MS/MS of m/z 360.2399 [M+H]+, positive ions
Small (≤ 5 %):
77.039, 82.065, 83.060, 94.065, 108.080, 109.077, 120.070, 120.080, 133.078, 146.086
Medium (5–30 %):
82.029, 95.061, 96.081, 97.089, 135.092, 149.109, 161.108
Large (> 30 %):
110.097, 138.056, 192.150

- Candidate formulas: C19H29N5O2 (+1.4 ppm), C18H34ClN3O2 (-3.7 ppm), C18H33NO6 (+5.1 ppm); 20 CHNOPSFCl formulas within 10 ppm
- Composition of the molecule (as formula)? C19H29N5O2
- Annotated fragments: 192.150 C11H18N3+; 138.056 C7H8NO2+; 135.092 C8H11N2+; 110.097 C7H12N+; 95.061 C5H7N2+
- Functional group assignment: amide, tertiary amine, piperidine, pyrazole
- Report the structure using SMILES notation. n1ccc(C2C(CN(C)C(=O)c3c(C)noc3CC)CCCN2C)n1C
- Which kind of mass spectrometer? Bruker timsTOF Pro 2
- CE: 40 eV
- Collision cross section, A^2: 189.0
